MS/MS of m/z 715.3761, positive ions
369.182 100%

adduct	[2M+Na]+
formula	C16H30N2O4S
fragments	369.182 C16H30N2NaO4S+
instrument	Bruker timsTOF Pro 2
collision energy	40 eV
ccs	263.8
